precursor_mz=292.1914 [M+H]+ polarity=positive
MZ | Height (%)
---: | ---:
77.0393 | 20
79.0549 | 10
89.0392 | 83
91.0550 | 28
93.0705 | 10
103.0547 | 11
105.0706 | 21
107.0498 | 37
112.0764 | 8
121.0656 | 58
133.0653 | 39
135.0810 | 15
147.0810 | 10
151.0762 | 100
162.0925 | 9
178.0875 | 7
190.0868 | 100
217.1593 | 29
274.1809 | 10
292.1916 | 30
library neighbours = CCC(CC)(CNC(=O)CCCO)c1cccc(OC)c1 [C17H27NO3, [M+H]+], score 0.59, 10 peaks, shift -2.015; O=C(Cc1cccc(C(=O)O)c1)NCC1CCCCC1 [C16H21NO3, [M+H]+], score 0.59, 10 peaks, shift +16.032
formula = C17H25NO3
diagnostic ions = 91.0550 = benzyl/tropylium; 77.0393 = phenyl
smiles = CC(Oc1cccc(CO)c1)C(=O)N1CC(C)(C)C1(C)C
instrument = Bruker timsTOF Pro 2
collision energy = 20/40/60 eV combined
ccs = 168.3
